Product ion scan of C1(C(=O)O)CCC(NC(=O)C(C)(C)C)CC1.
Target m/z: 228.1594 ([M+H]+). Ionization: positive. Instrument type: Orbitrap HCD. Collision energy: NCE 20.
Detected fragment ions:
high, over 30%: 57.0696 [C4H9+]	102.0911 [C5H12NO+]	126.0910 [C7H12NO+]	228.1594 [C12H22NO3+]
mid, 5 to 30%: 81.0696 [C6H9+]	182.1539 [C11H20NO+]	210.1489 [C12H20NO2+]
low, up to 5%: 127.0751 [C7H11O2+]
